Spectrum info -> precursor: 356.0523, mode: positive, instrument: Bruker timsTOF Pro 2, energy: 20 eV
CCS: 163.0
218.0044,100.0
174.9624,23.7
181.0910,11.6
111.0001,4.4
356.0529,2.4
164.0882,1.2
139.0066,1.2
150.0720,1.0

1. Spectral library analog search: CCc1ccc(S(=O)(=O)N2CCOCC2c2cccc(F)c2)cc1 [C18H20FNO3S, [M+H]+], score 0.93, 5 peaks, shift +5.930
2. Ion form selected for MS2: [M+H]+
3. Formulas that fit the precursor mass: C16H15ClFNO3S (+1.4 ppm), C10H16ClFN5O2PS (+4.3 ppm), C18H14NO3PS (+5.1 ppm); 130 CHNOPSFCl formulas within 10 ppm
4. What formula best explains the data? C16H15ClFNO3S
5. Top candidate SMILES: O=S(=O)(c1ccccc1Cl)N1CCOCC1c1cccc(F)c1
6. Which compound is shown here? 4-(2-chlorobenzenesulfonyl)-3-(3-fluorophenyl)morpholine
